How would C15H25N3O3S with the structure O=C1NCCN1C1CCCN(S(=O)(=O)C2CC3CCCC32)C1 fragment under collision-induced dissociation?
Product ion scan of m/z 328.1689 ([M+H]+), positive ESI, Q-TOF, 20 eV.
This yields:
      m/z   rel_int
===================
  84.0813         5
  95.0863        10
 170.1295       100
 198.0704         8
 216.0805         2
 242.1218         2
 264.2075        33
 328.1693        52
